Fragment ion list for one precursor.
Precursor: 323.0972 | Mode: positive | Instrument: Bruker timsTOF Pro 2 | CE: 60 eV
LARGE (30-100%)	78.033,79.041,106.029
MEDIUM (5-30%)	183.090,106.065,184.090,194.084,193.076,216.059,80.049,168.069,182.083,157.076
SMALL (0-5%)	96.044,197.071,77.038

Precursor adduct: [M+H]+. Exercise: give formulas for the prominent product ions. 183.090 C12H11N2+; 106.065 C7H8N+; 106.029 C6H4NO+; 79.041 C5H5N+; 78.033 C5H4N+. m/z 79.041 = C5H5N+. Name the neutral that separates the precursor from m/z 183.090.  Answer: C5H4N2OS. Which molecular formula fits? C17H14N4OS. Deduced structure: c1(Sc2ncccn2)ccc(NC(=O)c2ccncc2)c(C)c1. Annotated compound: N-[2-methyl-4-(pyrimidin-2-ylsulfanyl)phenyl]pyridine-4-carboxamide.
